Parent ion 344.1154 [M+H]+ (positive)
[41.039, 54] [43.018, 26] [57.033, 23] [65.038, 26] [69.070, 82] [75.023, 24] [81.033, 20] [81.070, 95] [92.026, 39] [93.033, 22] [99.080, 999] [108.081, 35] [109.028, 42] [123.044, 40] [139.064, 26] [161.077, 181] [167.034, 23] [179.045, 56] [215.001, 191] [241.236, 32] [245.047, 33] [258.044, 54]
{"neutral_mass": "343.1090", "candidate_formulas": "C16H14FN5O3 (+0.2 ppm), C15H21NO6S (-2.4 ppm), C19H13N5O2 (+3.5 ppm), C11H18ClN9S (-3.8 ppm), C11H23ClFN5S2 (+4.0 ppm); 33 CHNOPSFCl formulas within 5 ppm", "formula": "C15H21NO6S", "fragments": "215.001 C8H7O5S+; 99.080 C6H11O+; 81.070 C6H9+", "smiles": "CN(CC1CCOCC1)S(=O)(=O)c1ccc(OCC(=O)O)cc1", "instrument": "Orbitrap ID-X, MSn scans merged into one pseudo-MS2", "collision_energy": "NCE 20/30/40/60 merged"}
